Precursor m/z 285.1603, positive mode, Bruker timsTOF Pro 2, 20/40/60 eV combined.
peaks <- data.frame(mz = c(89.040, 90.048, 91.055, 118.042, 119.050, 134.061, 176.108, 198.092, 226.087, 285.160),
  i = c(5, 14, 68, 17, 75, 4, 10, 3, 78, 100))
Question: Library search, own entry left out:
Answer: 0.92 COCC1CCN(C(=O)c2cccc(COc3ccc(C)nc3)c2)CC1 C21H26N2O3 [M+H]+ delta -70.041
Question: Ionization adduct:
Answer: [M+H]+
Question: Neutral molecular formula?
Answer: C17H20N2O2
Question: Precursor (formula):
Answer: C17H21N2O2+
Question: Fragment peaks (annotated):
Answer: 226.087 C14H12NO2+, 119.050 C8H7O+, 118.042 C8H6O+, 91.055 C7H7+, 90.048 C7H6+
Question: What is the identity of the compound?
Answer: 3-{[(6-methylpyridin-3-yl)oxy]methyl}-N-(propan-2-yl)benzamide
Question: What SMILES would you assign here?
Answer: Cc1ccc(OCc2cccc(C(=O)NC(C)C)c2)cn1
